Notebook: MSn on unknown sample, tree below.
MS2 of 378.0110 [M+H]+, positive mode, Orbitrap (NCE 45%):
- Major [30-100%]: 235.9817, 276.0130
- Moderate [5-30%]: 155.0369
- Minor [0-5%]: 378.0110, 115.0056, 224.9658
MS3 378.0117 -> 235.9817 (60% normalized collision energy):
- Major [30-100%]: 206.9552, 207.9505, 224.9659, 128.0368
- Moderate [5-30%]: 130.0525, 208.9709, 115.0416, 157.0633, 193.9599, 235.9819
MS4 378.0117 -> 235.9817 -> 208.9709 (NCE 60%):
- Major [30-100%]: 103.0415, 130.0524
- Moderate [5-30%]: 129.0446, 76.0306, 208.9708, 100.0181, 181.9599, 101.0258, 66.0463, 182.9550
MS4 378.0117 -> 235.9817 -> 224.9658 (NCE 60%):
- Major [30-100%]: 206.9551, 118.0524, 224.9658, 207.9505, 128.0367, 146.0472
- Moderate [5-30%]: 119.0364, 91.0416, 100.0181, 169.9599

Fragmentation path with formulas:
C15H14BrClN5+ -(C6H7ClN2)-> C9H7BrN3+ -(CHN)-> C8H6BrN2+
Q: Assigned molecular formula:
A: C15H13BrClN5
Q: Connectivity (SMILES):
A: Clc1cnn(CC2CN(c3ncc4cc(Br)ccc4n3)C2)c1
